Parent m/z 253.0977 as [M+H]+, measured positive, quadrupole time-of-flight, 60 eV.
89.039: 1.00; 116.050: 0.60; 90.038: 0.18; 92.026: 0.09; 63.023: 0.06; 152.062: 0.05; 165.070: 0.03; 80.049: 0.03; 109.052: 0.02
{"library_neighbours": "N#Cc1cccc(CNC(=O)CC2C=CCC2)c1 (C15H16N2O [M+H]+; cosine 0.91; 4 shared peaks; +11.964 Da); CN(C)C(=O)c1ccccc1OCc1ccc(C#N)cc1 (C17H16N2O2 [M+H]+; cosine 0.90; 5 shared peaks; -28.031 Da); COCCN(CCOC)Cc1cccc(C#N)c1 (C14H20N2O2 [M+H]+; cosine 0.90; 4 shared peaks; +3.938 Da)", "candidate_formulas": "C8H12N8S (-0.6 ppm), C7H14ClFN6O (+1.0 ppm), C15H12N2O2 (+2.2 ppm), C13H17O3P (-4.4 ppm), C8H9FN8O (+8.3 ppm); 19 CHNOPSFCl formulas within 10 ppm", "formula": "C15H12N2O2", "smiles": "N#Cc1ccccc1COc1ccc(C(N)=O)cc1"}
